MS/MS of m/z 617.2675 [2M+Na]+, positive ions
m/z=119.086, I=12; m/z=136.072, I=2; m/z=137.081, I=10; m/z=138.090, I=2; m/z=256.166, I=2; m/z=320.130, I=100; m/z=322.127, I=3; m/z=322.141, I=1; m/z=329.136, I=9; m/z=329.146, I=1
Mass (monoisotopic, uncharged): 297.1399. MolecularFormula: C15H23NO3S. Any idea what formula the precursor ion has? C30H46N2NaO6S2+. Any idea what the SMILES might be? Cc1ccc(C)c(CS(=O)(=O)C(C)C(=O)NC(C)C)c1. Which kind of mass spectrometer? Bruker timsTOF Pro 2. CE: stepped 20/40/60 eV. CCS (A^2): 248.1.
